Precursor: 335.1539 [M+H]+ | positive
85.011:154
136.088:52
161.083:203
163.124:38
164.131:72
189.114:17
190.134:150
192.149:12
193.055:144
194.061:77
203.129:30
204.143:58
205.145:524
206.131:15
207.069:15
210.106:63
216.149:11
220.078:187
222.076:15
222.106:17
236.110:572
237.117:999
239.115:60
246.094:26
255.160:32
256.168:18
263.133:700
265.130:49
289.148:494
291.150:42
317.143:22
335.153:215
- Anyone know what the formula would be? C16H22N4O2S
- Annotate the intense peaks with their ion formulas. 263.133 C13H19N4S+, 237.117 C11H17N4S+, 205.145 C11H17N4+
- Unsaturation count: 8
- Which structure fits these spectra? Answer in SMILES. O=C1OC(C)CC1Sc1nc2nc(C)c(CCCC)c(C)n2n1
- Instrument: Bruker timsTOF Pro 2
- Energy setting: 40 eV
- Collision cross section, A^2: 181.2
